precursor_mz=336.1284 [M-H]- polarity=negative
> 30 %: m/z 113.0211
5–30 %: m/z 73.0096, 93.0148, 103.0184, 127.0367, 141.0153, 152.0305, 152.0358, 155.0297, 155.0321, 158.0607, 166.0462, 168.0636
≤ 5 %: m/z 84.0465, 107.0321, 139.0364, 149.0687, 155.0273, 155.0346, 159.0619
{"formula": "C15H17F2N5O2", "fragments": "158.0607 C10H8NO-, 152.0305 C8H4F2N-, 141.0153 C7H3F2O-, 127.0367 C7H5F2-, 113.0211 C6H3F2-", "name": "2-(3,4-difluorophenyl)-N-[(1-methyl-1H-1,2,4-triazol-5-yl)methyl]morpholine-4-carboxamide", "smiles": "C1(c2ccc(F)c(F)c2)CN(C(=O)NCc2ncnn2C)CCO1", "instrument": "Bruker timsTOF Pro 2", "collision_energy": "60 eV", "ccs": "177.6"}
